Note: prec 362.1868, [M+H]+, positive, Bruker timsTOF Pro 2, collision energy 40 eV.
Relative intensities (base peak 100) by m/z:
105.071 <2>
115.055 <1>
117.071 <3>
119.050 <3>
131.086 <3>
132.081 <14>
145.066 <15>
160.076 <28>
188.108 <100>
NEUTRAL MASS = 361.1790
PRECURSOR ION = C22H24N3O2+
FRAGMENTS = 188.108 C12H14NO+; 160.076 C10H10NO+; 145.066 C10H9O+; 132.081 C9H10N+
FORMULA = C22H23N3O2
RDBE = 13
GROUPS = tertiary amine, benzene ring, pyrrolidine
SMILES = C1CC2(CN1Cc1nc(-c3ccc(CC)cc3)no1)OCc1ccccc12
